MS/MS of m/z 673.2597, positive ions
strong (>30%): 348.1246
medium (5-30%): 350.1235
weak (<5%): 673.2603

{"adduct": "[2M+Na]+", "formula": "C16H23NO4S", "instrument": "Bruker timsTOF Pro 2", "collision_energy": "stepped 20/40/60 eV", "ccs": "245.6"}
